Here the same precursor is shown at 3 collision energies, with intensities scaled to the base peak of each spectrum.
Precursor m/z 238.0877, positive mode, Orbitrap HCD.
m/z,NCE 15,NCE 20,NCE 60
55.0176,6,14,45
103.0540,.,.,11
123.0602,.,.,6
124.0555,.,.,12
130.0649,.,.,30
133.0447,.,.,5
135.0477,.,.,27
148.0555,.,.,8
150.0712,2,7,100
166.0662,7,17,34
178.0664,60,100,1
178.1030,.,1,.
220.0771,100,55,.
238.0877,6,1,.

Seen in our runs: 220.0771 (C12H11FNO2+) tops the low-energy scan, 150.0712 (C9H9FN+) tops the high-energy scan.
adduct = [M+H]+
fragments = 220.0771 C12H11FNO2+; 178.0664 C10H9FNO+; 166.0662 C9H9FNO+; 150.0712 C9H9FN+; 135.0477 C8H6FN+; 130.0649 C9H8N+; 124.0555 C7H7FN+; 103.0540 C8H7+
formula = C12H12FNO3
smiles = O=C(O)CCN1C(=O)CCc2cc(F)ccc21
name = 3-(6-fluoro-2-oxo-1,2,3,4-tetrahydroquinolin-1-yl)propanoic acid
